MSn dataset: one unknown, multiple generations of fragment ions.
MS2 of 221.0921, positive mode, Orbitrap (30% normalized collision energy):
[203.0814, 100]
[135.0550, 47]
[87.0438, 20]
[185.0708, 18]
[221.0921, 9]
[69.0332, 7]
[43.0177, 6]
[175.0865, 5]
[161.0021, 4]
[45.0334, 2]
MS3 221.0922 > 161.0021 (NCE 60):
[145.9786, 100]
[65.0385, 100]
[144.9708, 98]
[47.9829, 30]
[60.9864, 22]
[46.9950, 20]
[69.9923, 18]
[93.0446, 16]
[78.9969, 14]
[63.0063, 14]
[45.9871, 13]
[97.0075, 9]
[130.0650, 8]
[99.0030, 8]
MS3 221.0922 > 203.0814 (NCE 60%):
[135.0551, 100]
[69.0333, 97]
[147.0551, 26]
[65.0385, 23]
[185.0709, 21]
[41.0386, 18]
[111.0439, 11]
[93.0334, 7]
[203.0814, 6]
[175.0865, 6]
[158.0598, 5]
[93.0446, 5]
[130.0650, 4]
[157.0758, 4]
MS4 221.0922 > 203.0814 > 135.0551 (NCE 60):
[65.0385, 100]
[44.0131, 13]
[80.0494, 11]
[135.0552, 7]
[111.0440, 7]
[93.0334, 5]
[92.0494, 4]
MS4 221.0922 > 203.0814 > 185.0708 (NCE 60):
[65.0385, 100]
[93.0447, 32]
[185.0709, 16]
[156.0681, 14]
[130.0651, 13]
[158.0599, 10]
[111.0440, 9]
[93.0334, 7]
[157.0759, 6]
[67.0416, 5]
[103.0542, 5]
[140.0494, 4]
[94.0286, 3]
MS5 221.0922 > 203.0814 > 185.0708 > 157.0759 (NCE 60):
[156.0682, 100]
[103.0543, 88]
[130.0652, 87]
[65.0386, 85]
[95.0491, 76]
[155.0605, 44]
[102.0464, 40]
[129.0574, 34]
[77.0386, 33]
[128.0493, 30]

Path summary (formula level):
C11H13N2O3+ -(H2O)-> C11H11N2O2+ -(C4H4O)-> C7H7N2O+
C11H13N2O3+ -(H2O)-> C11H11N2O2+ -(H2O)-> C11H9N2O+ -(CO)-> C10H9N2+
Adduct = [M+H]+
Formula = C11H12N2O3
Smiles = O=C(O)CCCNc1nc2ccccc2o1
